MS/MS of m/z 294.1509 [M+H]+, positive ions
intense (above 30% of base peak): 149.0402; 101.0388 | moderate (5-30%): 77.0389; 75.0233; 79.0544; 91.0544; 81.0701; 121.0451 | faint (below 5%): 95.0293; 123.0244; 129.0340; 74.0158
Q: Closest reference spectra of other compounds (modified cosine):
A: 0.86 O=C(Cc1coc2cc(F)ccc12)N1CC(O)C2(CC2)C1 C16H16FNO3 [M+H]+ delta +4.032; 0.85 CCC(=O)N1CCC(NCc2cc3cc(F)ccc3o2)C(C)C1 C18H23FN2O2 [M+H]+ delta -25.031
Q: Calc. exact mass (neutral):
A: 293.1427
Q: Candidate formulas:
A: C16H20FNO3 (+3.1 ppm), C14H17F2N5 (-5.4 ppm), C10H21FN5O2P (+6.6 ppm); 19 CHNOPSFCl formulas within 10 ppm
Q: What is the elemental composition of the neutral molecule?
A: C16H20FNO3
Q: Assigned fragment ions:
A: 149.0402 C9H6FO+, 101.0388 C8H5+, 77.0389 C6H5+
Q: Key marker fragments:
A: 77.0389 = phenyl
Q: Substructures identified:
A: alcohol; secondary amine; benzene ring; furan; aryl fluoride
Q: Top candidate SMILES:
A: C(O)CC1(NCc2cc3cc(F)ccc3o2)CCOCC1
Q: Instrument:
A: Bruker timsTOF Pro 2
Q: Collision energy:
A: 60 eV
Q: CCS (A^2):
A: 169.6
